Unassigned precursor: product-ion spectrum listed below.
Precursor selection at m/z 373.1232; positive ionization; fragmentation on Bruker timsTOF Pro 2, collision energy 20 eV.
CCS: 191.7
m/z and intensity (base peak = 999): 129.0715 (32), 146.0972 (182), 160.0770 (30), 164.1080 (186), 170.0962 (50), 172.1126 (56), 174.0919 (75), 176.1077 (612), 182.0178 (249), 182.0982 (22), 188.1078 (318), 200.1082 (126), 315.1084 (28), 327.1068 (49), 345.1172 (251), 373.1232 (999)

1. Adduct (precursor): [M+H]+
2. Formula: C19H18ClFN4O
3. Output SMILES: OCC1c2ccccc2CCN1Cc1cn(-c2ccc(F)c(Cl)c2)nn1
